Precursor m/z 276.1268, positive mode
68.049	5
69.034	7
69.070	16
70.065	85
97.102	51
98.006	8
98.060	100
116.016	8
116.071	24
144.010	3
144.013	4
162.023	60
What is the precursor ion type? [M+H]+
What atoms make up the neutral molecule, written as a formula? C12H21NO4S
Precursor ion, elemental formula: C12H22NO4S+
Which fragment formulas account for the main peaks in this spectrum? 162.023 C5H8NO3S+, 116.071 C5H10NO2+, 98.060 C5H8NO+, 97.102 C7H13+, 70.065 C4H8N+
Structural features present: carboxylic acid, sulfonamide, pyrrolidine
SMILES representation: O=C(O)C1CCN(S(=O)(=O)CC2CCCCC2)C1
Instrument: Bruker timsTOF Pro 2
Collision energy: 40 eV
CCS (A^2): 161.5
